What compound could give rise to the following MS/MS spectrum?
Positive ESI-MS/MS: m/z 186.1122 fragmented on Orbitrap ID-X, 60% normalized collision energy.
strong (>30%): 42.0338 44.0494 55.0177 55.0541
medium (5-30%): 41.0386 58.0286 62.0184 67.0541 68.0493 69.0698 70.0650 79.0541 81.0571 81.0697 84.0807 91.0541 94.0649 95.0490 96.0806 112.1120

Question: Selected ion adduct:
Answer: [M+H]+
Question: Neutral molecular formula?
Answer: C9H15NO3
Question: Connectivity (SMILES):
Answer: O=C(O)CN1CCCCCCC1=O
Question: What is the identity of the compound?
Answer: 2-(2-oxoazocan-1-yl)acetic acid
